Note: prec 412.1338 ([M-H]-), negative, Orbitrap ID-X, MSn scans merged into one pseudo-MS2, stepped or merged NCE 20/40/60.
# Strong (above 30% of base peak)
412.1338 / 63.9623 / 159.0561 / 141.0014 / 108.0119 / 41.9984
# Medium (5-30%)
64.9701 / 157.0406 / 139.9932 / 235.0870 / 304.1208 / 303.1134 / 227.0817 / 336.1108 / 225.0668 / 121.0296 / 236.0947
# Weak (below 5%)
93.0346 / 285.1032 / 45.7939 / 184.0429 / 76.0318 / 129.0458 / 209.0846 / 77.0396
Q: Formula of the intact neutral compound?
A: C21H23N3O4S
Q: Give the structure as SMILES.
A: CN(C)S(=O)(=O)c1ccc(C(=O)Nc2ccc3c(c2)N(C(=O)C2CC2)CC3)cc1
